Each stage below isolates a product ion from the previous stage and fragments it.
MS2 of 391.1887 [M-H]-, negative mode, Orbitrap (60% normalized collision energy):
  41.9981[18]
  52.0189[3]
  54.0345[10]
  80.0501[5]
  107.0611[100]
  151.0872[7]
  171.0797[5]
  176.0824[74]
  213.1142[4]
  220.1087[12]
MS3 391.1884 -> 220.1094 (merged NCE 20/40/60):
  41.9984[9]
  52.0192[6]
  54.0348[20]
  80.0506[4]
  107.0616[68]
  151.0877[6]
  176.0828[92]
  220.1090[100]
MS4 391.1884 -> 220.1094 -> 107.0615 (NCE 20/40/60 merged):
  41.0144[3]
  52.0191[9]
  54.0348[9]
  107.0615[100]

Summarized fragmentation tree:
C21H23N6O2- -(C10H9N3)-> C11H14N3O2- -(C5H7NO2)-> C6H7N2-
{"formula": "C21H24N6O2", "smiles": "CC1Cc2c(C(=O)N3CCn4c(Cc5ccccc5)nnc4C3)n[nH]c2C(C)O1"}
